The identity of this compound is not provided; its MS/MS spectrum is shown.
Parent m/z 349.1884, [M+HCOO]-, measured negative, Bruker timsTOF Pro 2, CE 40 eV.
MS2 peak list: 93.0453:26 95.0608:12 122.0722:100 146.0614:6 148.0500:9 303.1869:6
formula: C16H24N4O2
groups: urea; pyrimidine
smiles: Cc1nccc(CNC(=O)NC2CCOCC23CCCC3)n1
